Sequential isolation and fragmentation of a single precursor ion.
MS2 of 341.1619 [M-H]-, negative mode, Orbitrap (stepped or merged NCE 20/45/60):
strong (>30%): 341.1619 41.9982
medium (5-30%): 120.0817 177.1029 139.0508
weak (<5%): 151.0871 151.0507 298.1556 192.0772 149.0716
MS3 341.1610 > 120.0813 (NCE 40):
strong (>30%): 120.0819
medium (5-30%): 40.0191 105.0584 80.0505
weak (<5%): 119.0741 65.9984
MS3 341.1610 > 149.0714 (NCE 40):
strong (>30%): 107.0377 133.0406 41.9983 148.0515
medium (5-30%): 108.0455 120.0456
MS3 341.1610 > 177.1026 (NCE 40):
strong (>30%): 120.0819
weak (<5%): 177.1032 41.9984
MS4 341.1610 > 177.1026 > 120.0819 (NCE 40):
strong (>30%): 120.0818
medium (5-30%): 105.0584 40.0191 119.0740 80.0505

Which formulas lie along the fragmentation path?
C18H21N4O3- -(C10H11N3O3)-> C8H10N-
C18H21N4O3- -(C10H12N2O2)-> C8H9N2O-
C18H21N4O3- -(C8H8N2O2)-> C10H13N2O- -(C2H3NO)-> C8H10N-
1. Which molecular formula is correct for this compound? C18H22N4O3
2. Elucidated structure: Cc1cc(C)cc(NC(=O)CN2CCC(c3cc(=O)[nH]c(=O)[nH]3)C2)c1
